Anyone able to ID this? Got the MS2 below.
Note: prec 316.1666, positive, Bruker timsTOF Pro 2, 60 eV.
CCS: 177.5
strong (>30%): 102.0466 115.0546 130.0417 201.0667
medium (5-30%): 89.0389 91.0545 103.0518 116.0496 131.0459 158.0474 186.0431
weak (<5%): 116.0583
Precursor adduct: [M+H]+
Q: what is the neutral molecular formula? C17H21N3O3
Identify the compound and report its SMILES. COc1ccccc1-c1cc(C(=O)N(C)CC2(CO)CC2)[nH]n1
